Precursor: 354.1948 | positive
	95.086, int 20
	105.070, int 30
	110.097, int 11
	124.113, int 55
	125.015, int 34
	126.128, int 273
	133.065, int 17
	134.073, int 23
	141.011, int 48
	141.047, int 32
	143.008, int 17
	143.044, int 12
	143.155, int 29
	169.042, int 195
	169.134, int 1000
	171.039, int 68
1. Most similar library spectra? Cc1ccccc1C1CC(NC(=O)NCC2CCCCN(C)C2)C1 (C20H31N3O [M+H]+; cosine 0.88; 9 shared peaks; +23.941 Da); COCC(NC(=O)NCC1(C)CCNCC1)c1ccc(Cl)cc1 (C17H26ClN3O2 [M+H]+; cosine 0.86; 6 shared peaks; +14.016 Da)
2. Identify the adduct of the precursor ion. [M+H]+
3. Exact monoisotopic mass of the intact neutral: 353.1870
4. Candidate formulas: C18H28ClN3O2 (+1.5 ppm), C16H24FN5O3 (+3.4 ppm), C13H28FN5O3S (-6.1 ppm), C13H25F6N3O (-7.5 ppm); 35 CHNOPSFCl formulas within 10 ppm
5. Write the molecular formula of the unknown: C18H28ClN3O2
6. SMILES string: CCOc1cc(Cl)ccc1CNC(=O)NCC1CCCCN(C)C1
7. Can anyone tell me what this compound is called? 3-[(4-chloro-2-ethoxyphenyl)methyl]-1-[(1-methylazepan-3-yl)methyl]urea
8. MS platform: Bruker timsTOF Pro 2
9. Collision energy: 40 eV
10. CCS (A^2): 184.4
